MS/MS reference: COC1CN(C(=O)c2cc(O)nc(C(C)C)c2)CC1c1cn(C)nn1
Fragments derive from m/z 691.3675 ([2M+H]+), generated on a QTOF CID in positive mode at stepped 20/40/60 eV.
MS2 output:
346.188 999 C17H24N5O3+
164.071 113 C9H10NO2+
126.092 52
286.156 35
CCS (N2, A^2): 268.8
